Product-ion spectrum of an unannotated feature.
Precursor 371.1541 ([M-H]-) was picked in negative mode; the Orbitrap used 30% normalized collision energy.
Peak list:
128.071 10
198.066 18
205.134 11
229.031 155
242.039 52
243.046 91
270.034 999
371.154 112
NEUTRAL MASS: 372.1620
FORMULA: C19H24N4O2S
RDBE: 10
GROUPS: amide; thioether; benzene ring
SMILES: CC(C)N(C(=O)CSc1ccc(NC(=O)c2ccccc2)nn1)C(C)C
